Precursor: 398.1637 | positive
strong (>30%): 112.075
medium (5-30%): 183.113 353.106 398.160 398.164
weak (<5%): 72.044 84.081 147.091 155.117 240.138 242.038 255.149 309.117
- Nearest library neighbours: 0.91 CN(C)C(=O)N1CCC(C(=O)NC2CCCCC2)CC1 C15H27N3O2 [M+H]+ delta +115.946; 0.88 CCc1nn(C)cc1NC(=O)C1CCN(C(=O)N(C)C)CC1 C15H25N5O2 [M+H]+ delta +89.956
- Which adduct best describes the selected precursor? [M+H]+
- What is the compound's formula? C20H23N5O2S
- SMILES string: s1c(Cc2ccc(C#N)cc2)cnc1NC(=O)C1CCN(C(=O)N(C)C)CC1
- MS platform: Orbitrap ID-X
- Collision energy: NCE 20%
